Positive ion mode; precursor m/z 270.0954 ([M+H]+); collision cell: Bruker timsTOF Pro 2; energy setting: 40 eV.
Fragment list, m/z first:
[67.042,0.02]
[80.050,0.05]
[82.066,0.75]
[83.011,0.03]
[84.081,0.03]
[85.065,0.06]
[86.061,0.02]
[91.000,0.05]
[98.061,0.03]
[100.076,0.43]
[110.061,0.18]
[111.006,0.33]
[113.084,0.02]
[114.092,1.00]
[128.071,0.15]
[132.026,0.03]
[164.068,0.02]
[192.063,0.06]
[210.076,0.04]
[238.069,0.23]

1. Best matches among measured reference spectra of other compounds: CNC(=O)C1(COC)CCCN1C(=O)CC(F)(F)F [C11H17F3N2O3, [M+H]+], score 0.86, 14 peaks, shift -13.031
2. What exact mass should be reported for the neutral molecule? 269.0875
3. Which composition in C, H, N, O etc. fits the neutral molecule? C10H14F3NO4
4. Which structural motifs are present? carboxylic acid, amide, methoxy, pyrrolidine, trifluoromethyl
5. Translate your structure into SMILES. COCC1(C(=O)O)CCCN1C(=O)CC(F)(F)F
6. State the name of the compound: 2-(methoxymethyl)-1-(3,3,3-trifluoropropanoyl)pyrrolidine-2-carboxylic acid
